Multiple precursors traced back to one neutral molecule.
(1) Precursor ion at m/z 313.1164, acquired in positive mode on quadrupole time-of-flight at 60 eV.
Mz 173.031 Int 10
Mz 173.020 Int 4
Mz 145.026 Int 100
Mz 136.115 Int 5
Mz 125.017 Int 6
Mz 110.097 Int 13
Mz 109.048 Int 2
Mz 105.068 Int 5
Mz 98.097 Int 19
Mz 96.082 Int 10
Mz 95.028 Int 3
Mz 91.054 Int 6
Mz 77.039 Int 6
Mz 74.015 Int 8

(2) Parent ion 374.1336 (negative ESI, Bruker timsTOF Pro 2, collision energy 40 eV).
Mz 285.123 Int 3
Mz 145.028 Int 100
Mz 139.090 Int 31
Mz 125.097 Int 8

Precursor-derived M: 329.1357 from 313.1164 as [M+H-NH3]+, 329.1354 from 374.1336 as [M+HCOO]-.
Which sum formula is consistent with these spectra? C15H18F3N3O2. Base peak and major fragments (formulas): from the [M+H-NH3]+ precursor, 145.026 C7H4F3+; 110.097 C7H12N+; 98.097 C6H12N+; 96.082 C6H10N+; 74.015 C6H2+. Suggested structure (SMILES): NC(=O)NCC1CCCCN1C(=O)c1cccc(C(F)(F)F)c1.
